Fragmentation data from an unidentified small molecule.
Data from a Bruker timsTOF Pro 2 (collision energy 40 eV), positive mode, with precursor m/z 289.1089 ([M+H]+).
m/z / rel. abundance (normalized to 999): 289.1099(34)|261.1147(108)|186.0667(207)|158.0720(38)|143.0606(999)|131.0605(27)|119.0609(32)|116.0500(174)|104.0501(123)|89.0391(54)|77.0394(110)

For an [M+H]+ ion, the uncharged species has mass 289.1089 - 1.0073 = 288.1016 Da.
Considering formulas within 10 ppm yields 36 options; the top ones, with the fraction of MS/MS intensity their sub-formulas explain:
C17H12N4O +1.8 ppm, 100%
C14H13FN4O2 -2.2 ppm, 100%
C9H16N6O3S +4.0 ppm, 98%
Result: C17H12N4O (+1.8 ppm, RDBE 14). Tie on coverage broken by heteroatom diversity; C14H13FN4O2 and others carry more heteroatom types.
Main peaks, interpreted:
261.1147 C16H13N4+, loss of carbon monoxide (CO)
77.0394 C6H5+, loss of C11H8N4O; phenyl
Confirmed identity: 10-methyl-3-phenyl-2H-[1,2,4]triazino[2,3-c]quinazolin-2-one, C17H12N4O, Cc1ccc2ncn3nc(-c4ccccc4)c(=O)nc3c2c1
